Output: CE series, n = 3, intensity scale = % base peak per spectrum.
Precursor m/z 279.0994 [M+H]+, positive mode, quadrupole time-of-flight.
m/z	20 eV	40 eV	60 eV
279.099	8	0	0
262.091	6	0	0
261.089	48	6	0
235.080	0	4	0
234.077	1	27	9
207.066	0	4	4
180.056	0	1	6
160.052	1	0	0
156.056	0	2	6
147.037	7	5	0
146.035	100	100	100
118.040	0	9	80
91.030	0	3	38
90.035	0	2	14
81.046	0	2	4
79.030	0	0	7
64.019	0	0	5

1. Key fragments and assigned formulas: 261.089 C14H9N6+, 146.035 C7H4N3O+, 118.040 C6H4N3+
2. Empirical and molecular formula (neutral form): C14H10N6O
3. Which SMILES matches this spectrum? O=C(Nc1cccc2cn[nH]c12)c1cnn2cccnc12
